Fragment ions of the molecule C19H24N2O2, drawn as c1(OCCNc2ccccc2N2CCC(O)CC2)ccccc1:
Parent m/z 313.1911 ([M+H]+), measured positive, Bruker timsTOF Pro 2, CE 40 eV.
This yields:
major (30-100%) | 119.0617 [C7H7N2+] / 132.0689 [C8H8N2+] / 133.0769 [C8H9N2+] / 146.0852 [C9H10N2+] / 147.0925 [C9H11N2+] / 161.1081 [C10H13N2+] / 173.1081 [C11H13N2+] / 192.1265 [C11H16N2O+]
